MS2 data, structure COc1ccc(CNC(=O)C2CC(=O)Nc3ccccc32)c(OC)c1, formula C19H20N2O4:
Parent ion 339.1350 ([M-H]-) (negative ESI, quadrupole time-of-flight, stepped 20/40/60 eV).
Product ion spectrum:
116.0499	8	C8H6N-
128.0508	13	C9H6N-
131.0383	6	C8H5NO-
144.0458	38	C9H6NO-
146.0612	100	C9H8NO-
172.0395	6	C10H6NO2-
339.1356	62	C19H19N2O4-
CCS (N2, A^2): 181.3
